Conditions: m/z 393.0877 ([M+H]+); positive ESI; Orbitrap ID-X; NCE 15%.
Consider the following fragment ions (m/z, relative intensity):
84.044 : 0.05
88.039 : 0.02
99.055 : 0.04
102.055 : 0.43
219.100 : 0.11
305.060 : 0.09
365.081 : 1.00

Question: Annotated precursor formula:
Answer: C16H15ClFN6O3+
Question: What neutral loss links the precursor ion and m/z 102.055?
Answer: C12H7ClFN5O
Question: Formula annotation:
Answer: C16H14ClFN6O3
Question: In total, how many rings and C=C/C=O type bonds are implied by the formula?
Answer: 12
Question: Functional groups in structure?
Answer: carboxylic acid, primary amine, benzene ring, pyridine, aryl fluoride, aryl chloride
Question: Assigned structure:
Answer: NC(CC(=O)O)Cn1nnc(-c2ccc(Oc3ncc(Cl)cc3F)cc2)n1
